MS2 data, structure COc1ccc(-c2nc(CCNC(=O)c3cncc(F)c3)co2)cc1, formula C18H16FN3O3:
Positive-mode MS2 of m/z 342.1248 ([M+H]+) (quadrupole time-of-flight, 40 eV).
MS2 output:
# Large [> 30 %]
134.0604 174.0917 202.0867
# Medium [5–30 %]
69.0338 96.0247 121.0651 124.0194 135.0446
Collision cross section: 180.9
